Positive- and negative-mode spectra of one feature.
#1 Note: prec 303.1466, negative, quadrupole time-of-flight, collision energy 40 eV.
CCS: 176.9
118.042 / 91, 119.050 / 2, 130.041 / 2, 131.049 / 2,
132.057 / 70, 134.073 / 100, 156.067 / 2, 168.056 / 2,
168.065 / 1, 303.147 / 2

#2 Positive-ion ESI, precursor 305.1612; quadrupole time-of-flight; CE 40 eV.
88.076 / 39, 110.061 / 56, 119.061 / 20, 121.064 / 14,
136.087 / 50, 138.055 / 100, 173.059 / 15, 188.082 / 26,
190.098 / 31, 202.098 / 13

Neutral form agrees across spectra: 304.1539 from 303.1466 as [M-H]-, 304.1539 from 305.1612 as [M+H]+.
{"formula": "C15H20N4O3", "fragments": "from the [M+H]+ precursor, 190.098 C10H12N3O+; 138.055 C7H8NO2+; 136.087 C7H10N3+; 110.061 C6H8NO+; 88.076 C4H10NO+", "smiles": "COCCN1CC(C(=O)Nc2nccnc2C2CC2)CC1=O"}
